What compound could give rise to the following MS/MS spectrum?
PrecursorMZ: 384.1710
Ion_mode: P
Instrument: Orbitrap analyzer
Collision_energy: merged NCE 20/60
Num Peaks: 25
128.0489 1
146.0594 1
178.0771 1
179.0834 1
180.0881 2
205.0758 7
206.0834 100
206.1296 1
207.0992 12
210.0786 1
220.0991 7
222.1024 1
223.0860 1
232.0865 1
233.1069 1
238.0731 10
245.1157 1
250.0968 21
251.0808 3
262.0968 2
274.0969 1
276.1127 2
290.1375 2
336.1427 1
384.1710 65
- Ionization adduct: [M+H]+
- Elemental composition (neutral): C24H21N3O2
- What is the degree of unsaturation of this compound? 16
- Which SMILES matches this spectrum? c12ccccc1nc(-c1ccncc1)cc2C(=O)NC(CO)Cc1ccccc1
